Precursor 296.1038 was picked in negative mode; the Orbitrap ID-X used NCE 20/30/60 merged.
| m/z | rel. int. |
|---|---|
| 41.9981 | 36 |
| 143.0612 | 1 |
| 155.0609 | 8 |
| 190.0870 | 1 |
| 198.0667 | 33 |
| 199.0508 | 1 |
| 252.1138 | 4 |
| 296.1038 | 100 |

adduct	[M-H]-
neutral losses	CO2 (carbon dioxide) to 252.1138
formula	C16H15N3O3
smiles	O=C(NCC1(C(=O)O)CC1)c1ccc(-c2ccccn2)nc1
